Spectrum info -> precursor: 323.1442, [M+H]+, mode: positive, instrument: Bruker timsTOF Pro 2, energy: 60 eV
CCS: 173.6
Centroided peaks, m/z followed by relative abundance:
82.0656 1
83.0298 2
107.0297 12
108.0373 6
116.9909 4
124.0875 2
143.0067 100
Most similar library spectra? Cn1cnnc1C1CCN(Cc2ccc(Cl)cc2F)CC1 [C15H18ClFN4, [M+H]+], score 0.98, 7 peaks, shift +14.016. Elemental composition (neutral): C16H20ClFN4. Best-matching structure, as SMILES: c1(C2CCN(Cc3ccc(Cl)cc3F)CC2)nncn1CC.
